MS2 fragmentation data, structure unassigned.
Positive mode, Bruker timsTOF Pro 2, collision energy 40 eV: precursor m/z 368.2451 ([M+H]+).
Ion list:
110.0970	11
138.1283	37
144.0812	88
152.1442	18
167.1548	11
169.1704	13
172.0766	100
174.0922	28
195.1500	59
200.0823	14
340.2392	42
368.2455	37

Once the [M+H]+ adduct is accounted for, M = 368.2451 - 1.0073 = 367.2378 Da.
For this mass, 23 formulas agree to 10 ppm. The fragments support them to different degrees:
C13H31ClFN9 +0.9 ppm, 65%
C18H30FN5O2 -1.4 ppm, 63%
C21H29N5O +1.7 ppm, 100%
C19H34N3O2P -2.8 ppm, 63%
Fragment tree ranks C21H29N5O first (+1.7 ppm, RDBE 10).
Reading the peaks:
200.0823 C11H10N3O+, loss of C10H20N2
195.1500 C11H19N2O+, loss of C10H11N3
174.0922 C11H12NO+, loss of C10H18N4
169.1704 C10H21N2+, loss of C11H9N3O
167.1548 C10H19N2+, loss of C11H11N3O
152.1442 C10H18N+, loss of C11H12N4O
138.1283 C9H16N+, loss of C12H14N4O
110.0970 C7H12N+, loss of C14H18N4O
Candidate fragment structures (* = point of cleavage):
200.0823 *C(=O)Cc1nnn(-c2ccccc2)c1C
195.1500 *C(=O)N1CCCC2(CCN(C)CC2)C1
169.1704 *N1CCCC2(CCN(C)CC2)C1
167.1548 *N1CCCC2(CCN(C)CC2)C1
Our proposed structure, Cc1c(CC(=O)N2CCCC3(CCN(C)CC3)C2)nnn1-c1ccccc1, matches the formula C21H29N5O.
